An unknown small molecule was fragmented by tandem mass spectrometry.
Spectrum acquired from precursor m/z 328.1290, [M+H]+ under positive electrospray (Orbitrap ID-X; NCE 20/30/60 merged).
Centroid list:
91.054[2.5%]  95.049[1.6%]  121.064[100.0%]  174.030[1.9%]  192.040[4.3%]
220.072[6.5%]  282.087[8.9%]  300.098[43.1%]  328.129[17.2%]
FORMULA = C17H17N3O4
SMILES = CCOC(=O)c1c[nH]c2c(cnn2Cc2ccc(OC)cc2)c1=O
